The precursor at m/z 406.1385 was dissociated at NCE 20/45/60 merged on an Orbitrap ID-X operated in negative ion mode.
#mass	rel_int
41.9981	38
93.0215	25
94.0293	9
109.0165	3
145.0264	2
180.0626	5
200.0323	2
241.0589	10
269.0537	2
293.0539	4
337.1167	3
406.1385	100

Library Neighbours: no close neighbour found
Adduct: [M-H]-
Candidate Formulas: C20H20F3N3O3 (+0.2 ppm), C15H32ClFNO4PS (-1.1 ppm), C25H26ClNS (-4.1 ppm), C14H31ClNO8P (-4.4 ppm); 74 CHNOPSFCl formulas within 5 ppm
Formula: C20H20F3N3O3
Precursor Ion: C20H19F3N3O3-
Fragments: 241.0589 C11H8F3N2O-; 93.0215 C5H3NO-; 41.9981 CNO-
Diagnostic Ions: 41.9981 = cyanate
Smiles: CC(C)Oc1cncc(C(=O)N2CCNC(=O)C2c2ccc(C(F)(F)F)cc2)c1
